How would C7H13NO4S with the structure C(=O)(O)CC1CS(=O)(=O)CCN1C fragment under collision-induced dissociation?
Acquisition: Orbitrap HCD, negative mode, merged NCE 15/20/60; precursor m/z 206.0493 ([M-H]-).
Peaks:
162.0592:100[C6H12NO2S-] 63.9620:77[O2S-] 119.0169:48[C4H7O2S-] 206.0491:28[C7H12NO4S-] 78.9855:13[CH3O2S-] 79.9569:8[O3S-] 64.9697:8[HO2S-] 131.0168:6[C5H7O2S-]
